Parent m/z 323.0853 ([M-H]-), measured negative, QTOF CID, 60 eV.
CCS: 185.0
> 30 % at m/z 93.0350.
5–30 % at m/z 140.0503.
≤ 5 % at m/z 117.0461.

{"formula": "C18H16N2O2S", "groups": "amide; benzene ring; thiazole", "name": "N-(5-benzyl-1,3-thiazol-2-yl)-2-phenoxyacetamide", "smiles": "O=C(COc1ccccc1)Nc1ncc(Cc2ccccc2)s1"}
